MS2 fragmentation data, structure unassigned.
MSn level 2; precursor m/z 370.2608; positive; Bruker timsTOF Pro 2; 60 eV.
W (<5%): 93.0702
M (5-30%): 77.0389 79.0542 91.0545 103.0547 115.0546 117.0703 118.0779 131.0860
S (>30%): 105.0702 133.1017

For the [M+H]+ case the neutral comes to 370.2608 - 1.0073 = 369.2535 Da.
19 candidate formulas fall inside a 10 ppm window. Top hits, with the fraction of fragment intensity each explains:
C18H32FN5O2 -1.3 ppm, 97%
C21H31N5O +1.8 ppm, 100%
C19H36N3O2P -2.7 ppm, 97%
C18H35N5OS -7.3 ppm, 97%
C21H36FNOS +9.1 ppm, 97%
Assigned: C21H31N5O; ppm error +1.8; rings + double bonds 9.
Peak-by-peak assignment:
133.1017 C10H13+, loss of C11H19N5O
118.0779 C9H10+, loss of C12H22N5O
117.0703 C9H9+, loss of C12H23N5O
105.0702 C8H9+, loss of C13H23N5O
91.0545 C7H7+, loss of C14H25N5O; benzyl/tropylium
Substructures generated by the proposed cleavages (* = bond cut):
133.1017 *Cc1ccc(C(C)C)cc1
118.0779 *c1ccc(C(C)C)cc1
117.0703 *c1ccc(C(C)C)cc1
91.0545 *Cc1ccc(*)cc1
It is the C21H31N5O compound drawn as c1(C(C)C)ccc(CN2CCN(C(=O)c3ncn(C(C)(C)C)n3)CC2)cc1.
